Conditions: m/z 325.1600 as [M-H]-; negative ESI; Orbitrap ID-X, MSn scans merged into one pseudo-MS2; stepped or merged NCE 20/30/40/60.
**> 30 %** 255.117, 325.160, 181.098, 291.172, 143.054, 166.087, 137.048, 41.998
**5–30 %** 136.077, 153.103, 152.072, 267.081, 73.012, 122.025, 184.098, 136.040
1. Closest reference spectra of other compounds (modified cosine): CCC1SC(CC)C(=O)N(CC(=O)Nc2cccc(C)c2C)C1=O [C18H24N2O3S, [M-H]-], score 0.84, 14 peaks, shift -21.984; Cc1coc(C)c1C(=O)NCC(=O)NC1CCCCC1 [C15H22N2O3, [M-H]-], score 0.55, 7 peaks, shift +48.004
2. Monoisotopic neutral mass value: 326.1664
3. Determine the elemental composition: C16H26N2O3S
4. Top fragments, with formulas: 291.172 C16H23N2O3-; 255.117 C12H19N2O2S-; 181.098 C9H13N2O2-; 166.087 C9H12NO2-; 143.054 C7H11OS-
5. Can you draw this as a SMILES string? CCC1SC(CC)C(=O)N(CC(=O)NC2CCCCC2)C1=O
